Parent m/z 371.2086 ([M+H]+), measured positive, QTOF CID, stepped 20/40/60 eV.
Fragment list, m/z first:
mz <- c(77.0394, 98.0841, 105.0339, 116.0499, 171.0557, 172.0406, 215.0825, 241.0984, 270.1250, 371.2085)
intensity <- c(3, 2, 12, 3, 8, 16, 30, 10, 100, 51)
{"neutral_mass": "370.2005", "formula": "C20H26N4O3", "rdbe": "10", "smiles": "CCN(CC)C(=O)CN1CCN(C(=O)c2cc(-c3ccccc3)on2)CC1"}
